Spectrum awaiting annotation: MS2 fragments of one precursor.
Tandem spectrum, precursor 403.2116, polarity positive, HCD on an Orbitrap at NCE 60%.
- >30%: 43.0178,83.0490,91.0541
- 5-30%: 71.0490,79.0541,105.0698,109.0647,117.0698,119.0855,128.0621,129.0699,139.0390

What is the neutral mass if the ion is [M+H]+? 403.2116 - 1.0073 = 402.2043 Da.
5 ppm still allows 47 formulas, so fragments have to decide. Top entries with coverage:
C23H30O6 +0.2 ppm, 100%
C21H32F2O3S +0.7 ppm, 100%
C16H30N6O4S -1.5 ppm, 100%
C17H31N4O5P +2.8 ppm, 100%
Coverage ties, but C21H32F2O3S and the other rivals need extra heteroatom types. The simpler C23H30O6 is right (+0.2 ppm; RDBE 9).
Interpretation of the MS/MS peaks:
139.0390 C7H7O3+, loss of C16H24O3
128.0621 C10H8+, loss of C13H23O6
119.0855 C9H11+, loss of C14H20O6
109.0647 C7H9O+, loss of C16H22O5
105.0698 C8H9+, loss of C15H22O6
91.0541 C7H7+, loss of C16H24O6
83.0490 C5H7O+, loss of C18H24O5
71.0490 C4H7O+, loss of C19H24O5
43.0178 C2H3O+, loss of C21H28O5
npclassifier: Polyketides; Linear polyketides
Which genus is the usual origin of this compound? Aspergillus
The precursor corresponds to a C23H30O6 species with structure COc1cc(C=CC=CC=CC(C)=CC2(C)OC(C)C(C)(O)C2O)oc(=O)c1C.
